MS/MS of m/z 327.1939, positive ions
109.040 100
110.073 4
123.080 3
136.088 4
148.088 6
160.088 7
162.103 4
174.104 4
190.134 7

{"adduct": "[M+H]+", "neutral_mass": "326.1855", "formula": "C17H22N6O", "precursor_ion": "C17H23N6O+", "smiles": "Cc1cc(C(=O)N2CC(c3nc(C4CC4)n[nH]3)C(C3CC3)C2)[nH]n1", "instrument": "Bruker timsTOF Pro 2", "collision_energy": "60 eV", "ccs": "180.7"}
